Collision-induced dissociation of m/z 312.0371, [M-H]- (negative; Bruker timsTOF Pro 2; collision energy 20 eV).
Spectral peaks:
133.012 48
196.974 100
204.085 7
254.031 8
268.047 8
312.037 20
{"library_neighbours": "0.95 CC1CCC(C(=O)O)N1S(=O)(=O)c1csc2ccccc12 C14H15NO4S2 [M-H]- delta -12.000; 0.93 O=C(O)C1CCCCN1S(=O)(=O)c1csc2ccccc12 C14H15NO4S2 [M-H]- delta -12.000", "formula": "C13H15NO4S2", "fragments": "268.047 C12H14NO2S2-, 254.031 C11H12NO2S2-, 196.974 C8H5O2S2-, 133.012 C8H5S-", "neutral_losses": "CO2 (carbon dioxide) to 268.047", "groups": "carboxylic acid; sulfonamide; benzene ring; thiophene", "smiles": "CCCN(CC(=O)O)S(=O)(=O)c1csc2ccccc12"}
